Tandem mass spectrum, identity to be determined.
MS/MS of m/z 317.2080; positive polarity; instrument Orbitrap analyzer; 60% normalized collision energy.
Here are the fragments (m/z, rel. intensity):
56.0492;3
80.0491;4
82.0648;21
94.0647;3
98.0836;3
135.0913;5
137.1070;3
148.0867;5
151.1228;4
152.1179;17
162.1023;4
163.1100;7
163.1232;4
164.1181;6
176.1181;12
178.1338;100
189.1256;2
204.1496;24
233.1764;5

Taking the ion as [M+H]+, the neutral mass is 317.2080 - 1.0073 = 316.2007 Da.
Considering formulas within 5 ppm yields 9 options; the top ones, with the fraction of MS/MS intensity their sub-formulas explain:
C16H32N2S2 +0.1 ppm, 17%
C16H24N6O -1.4 ppm, 96%
C11H24F4N6 +2.7 ppm, 5%
C15H28N2O5 +2.9 ppm, 17%
C13H25FN6O2 -5.0 ppm, 79%
The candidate C16H24N6O wins on explained fragment intensity; error -1.4 ppm, RDBE 8.
Interpreting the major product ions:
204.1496 C12H18N3+, loss of C4H7N3O
178.1338 C10H16N3+, loss of C6H9N3O
176.1181 C10H14N3+, loss of C6H11N3O
152.1179 C8H14N3+, loss of C8H11N3O
82.0648 C5H8N+, loss of C11H17N5O
Rough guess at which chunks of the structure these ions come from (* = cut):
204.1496 *CCN(CC*)c1nc(C)nc(C)c1CC
152.1179 *N(*)c1nc(C)nc(C)c1CC
Formula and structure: C16H24N6O; CCc1c(C)nc(C)nc1N1CCN(Cc2nnc(C)o2)CC1
